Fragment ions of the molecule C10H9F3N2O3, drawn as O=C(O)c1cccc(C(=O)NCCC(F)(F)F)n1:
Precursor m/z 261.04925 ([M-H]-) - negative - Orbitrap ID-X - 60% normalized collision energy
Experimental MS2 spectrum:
m_z: [121.04020, 114.03437, 94.02927, 90.01553, 78.03439, 70.00934, 50.00311, 41.99806]
h: [10, 5, 5, 12, 26, 2, 9, 100]
ann: ["C6H5N2O-", null, "C5H4NO-", "C3H2F2N-", "C5H4N-", "C3HFN-", "C3N-", "CNO-"]
